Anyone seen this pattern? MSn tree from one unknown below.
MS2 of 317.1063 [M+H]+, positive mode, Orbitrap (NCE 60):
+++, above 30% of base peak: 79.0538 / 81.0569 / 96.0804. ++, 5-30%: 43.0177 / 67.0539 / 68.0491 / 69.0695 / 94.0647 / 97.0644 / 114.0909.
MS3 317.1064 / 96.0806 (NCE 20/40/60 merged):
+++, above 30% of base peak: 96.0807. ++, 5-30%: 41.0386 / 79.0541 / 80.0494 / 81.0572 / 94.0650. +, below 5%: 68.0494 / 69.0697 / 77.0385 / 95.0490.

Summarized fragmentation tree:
C14H19ClFN2O3+, minus C8H9ClFNO3 gives C6H10N+
Question: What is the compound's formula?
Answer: C14H18ClFN2O3
Question: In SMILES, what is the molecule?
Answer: COC1(CO)CCN(C(=O)Nc2cccc(F)c2Cl)CC1
